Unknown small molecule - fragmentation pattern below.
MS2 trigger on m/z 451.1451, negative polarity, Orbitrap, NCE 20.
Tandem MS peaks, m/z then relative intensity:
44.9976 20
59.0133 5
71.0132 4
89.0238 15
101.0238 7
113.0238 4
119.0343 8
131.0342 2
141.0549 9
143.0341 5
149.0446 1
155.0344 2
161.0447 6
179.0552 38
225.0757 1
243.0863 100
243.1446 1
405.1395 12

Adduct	[M+HCOO]-
Neutral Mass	406.1475
Precursor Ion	C18H27O13-
Formula	C17H26O11
Groups	ester, alcohol, methoxy, glycoside
Name	Morroniside
Smiles	OC1C(CO)OC(OC2OC=C(C(=O)OC)C3CC(O)OC(C)C23)C(O)C1O
Reported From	Lonicera tatarica, Lonicera japonica, Cornus officinalis, Lonicera periclymenum and 4 more
